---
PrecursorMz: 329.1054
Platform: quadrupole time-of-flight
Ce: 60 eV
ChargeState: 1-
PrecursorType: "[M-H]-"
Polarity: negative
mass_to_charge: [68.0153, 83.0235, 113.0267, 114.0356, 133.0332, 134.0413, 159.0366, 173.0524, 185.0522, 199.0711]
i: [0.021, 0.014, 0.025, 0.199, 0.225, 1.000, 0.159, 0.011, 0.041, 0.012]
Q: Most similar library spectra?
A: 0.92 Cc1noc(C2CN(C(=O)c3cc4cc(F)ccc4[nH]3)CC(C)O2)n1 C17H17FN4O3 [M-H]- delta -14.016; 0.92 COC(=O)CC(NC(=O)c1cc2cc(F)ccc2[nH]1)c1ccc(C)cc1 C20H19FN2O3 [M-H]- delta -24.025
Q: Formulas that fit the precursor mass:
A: C16H15FN4O3 (-0.4 ppm), C9H12F2N10O2 (+4.2 ppm), C10H22N2O8S (+9.1 ppm); 64 CHNOPSFCl formulas within 10 ppm
Q: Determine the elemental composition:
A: C16H15FN4O3
Q: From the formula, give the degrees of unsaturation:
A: 11
Q: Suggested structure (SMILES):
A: Cc1nnc(C2CN(C(=O)c3cc4c(F)cccc4[nH]3)CCO2)o1
Q: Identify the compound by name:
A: 4-fluoro-2-[2-(5-methyl-1,3,4-oxadiazol-2-yl)morpholine-4-carbonyl]-1H-indole
